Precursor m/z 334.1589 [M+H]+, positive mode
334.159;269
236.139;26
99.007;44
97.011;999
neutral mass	333.1511
formula	C17H23N3O2S
smiles	Cc1noc(C)c1CC(=O)N1CCCN(Cc2cccs2)CC1
instrument	Bruker timsTOF Pro 2
collision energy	20 eV
ccs	170.6
